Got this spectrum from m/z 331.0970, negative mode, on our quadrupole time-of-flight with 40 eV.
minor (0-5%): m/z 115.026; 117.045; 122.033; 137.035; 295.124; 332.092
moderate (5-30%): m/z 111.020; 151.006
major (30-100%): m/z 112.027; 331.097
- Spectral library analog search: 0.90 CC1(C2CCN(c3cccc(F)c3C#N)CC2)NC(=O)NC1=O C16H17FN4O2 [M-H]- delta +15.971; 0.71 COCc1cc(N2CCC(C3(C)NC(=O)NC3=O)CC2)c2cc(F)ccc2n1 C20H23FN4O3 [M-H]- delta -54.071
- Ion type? [M-H]-
- Which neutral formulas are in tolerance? C16H17ClN4O2 (+0.8 ppm), C21H16O4 (-1.8 ppm), C10H24N2O6S2 (-9.9 ppm); 81 CHNOPSFCl formulas within 10 ppm
- Top-ranked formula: C16H17ClN4O2
- What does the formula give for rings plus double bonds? 10
- Identify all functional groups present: imide; aniline nitrogen; nitrile; urea; benzene ring; piperidine; aryl chloride
- Any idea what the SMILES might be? CC1(C2CCN(c3c(Cl)cccc3C#N)CC2)NC(=O)NC1=O
